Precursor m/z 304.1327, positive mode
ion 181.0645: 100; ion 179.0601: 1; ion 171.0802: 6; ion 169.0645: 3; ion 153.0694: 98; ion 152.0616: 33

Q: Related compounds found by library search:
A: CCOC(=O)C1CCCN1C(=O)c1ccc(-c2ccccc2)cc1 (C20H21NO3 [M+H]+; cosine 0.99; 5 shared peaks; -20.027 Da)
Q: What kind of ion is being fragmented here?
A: [M+H-H2O]+
Q: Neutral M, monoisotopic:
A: 321.1365
Q: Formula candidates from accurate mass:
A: C20H19NO3 (-1.6 ppm), C12H21ClFN5O2 (-2.5 ppm), C13H25ClN3O2P (-4.1 ppm); 20 CHNOPSFCl formulas within 5 ppm
Q: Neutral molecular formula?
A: C20H19NO3
Q: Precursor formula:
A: C20H18NO2+
Q: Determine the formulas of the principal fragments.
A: 181.0645 C13H9O+; 153.0694 C12H9+; 152.0616 C12H8+
Q: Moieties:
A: amide, alcohol, benzene ring, furan
Q: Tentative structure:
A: CC(O)(CNC(=O)c1ccc(-c2ccccc2)cc1)c1ccco1
Q: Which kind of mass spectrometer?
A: Orbitrap ID-X
Q: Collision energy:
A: NCE 60
